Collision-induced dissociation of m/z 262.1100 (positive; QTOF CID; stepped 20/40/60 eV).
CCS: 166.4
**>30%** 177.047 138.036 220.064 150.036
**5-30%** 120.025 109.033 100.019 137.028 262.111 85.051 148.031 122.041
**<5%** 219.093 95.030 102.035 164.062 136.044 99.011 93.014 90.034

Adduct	[M+H]+
Neutral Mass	261.1026
Candidate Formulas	C12H12FN5O (+0.5 ppm), C14H16ClN3 (-2.1 ppm), C15H11N5 (+4.9 ppm); 17 CHNOPSFCl formulas within 10 ppm
Formula	C12H12FN5O
Precursor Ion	C12H13FN5O+
Fragments	220.064 C9H7FN5O+, 150.036 C8H5FNO+, 138.036 C7H5FNO+, 120.025 C7H3FN+, 109.033 C6H4FN+
Rdbe	9
Smiles	CCCn1nnnc1COc1ccc(C#N)c(F)c1
